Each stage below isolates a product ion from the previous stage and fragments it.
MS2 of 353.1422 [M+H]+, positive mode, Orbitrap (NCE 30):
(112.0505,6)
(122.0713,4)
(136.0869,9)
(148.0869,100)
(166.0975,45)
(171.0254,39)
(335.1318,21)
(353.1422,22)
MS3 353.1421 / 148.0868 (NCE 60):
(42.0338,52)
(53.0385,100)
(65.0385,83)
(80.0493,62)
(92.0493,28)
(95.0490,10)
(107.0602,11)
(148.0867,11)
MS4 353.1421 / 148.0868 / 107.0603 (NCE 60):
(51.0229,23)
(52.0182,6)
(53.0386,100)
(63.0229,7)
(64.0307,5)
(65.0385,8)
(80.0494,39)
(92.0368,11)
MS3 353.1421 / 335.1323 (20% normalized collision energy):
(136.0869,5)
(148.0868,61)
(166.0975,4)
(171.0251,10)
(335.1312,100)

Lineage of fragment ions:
C16H19F2N4O3+, minus C8H9F2NO3 gives C8H10N3+, minus C2H3N gives C6H7N2+
C16H19F2N4O3+, minus H2O gives C16H17F2N4O2+
FORMULA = C16H18F2N4O3
NAME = 2,6-difluoro-3-methoxy-N-{[(2R,5S)-5-(3-methyl-1H-1,2,4-triazol-5-yl)oxolan-2-yl]methyl}benzamide
SMILES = COc1ccc(F)c(C(=O)NCC2CCC(c3n[nH]c(C)n3)O2)c1F
